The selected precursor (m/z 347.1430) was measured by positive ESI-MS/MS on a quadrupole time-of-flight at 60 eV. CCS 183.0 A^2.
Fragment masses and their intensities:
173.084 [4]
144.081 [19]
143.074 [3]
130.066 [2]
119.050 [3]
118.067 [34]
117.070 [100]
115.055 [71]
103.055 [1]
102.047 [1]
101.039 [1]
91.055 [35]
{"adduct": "[M+H]+", "formula": "C18H22N2O3S", "smiles": "Cc1ccc(-c2nc(CS(=O)CC(=O)NC3CCCC3)co2)cc1"}
